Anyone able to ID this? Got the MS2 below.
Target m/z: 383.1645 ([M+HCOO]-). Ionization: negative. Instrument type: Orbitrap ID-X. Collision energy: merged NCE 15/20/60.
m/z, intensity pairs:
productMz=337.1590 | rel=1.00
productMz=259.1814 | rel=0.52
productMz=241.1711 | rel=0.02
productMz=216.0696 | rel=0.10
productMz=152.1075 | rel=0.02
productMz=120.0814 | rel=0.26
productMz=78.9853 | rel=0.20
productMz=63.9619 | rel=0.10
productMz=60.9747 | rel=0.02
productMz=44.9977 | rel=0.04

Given [M+HCOO]-, one obtains M = 383.1645 - 44.9982 = 338.1663 Da.
Got 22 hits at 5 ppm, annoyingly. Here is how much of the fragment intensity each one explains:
C17H26N2O3S -0.3 ppm, 100%
C12H27ClN6OS +2.2 ppm, 100%
C10H23FN8O2S +4.2 ppm, 100%
Tie-break: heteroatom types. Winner C17H26N2O3S (-0.3 ppm, RDBE 6); runner-up C12H27ClN6OS needs more element kinds.
Formulas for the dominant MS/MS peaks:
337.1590 C17H25N2O3S-, loss of formic acid from the adduct (CH2O2)
259.1814 C16H23N2O-, loss of C2H4O4S
216.0696 C9H14NO3S-, loss of C9H13NO2
120.0814 C8H10N-, loss of C10H17NO5S
78.9853 CH3O2S-, loss of C17H24N2O3
63.9619 O2S-, loss of C18H27N2O3
Interpreted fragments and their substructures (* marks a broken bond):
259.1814 *N(CC(=O)Nc1cc(C)ccc1C)C1CCCCC1
216.0696 *C(=O)CN(C1CCCCC1)S(C)(=O)=O
120.0814 *Nc1cc(C)ccc1C
78.9853 *S(C)(=O)=O
Correct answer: Cc1ccc(C)c(NC(=O)CN(C2CCCCC2)S(C)(=O)=O)c1 with formula C17H26N2O3S
